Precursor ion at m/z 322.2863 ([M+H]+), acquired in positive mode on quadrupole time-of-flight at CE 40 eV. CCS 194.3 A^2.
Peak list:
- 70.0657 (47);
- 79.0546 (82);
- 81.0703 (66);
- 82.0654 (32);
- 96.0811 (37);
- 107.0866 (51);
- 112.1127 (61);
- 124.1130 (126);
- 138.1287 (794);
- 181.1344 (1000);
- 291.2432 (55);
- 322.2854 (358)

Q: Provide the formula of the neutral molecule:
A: C19H35N3O
Q: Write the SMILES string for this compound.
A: CC1CC(C)(C)CCC1NC(=O)NC1CC2CCCC(C1)N2C
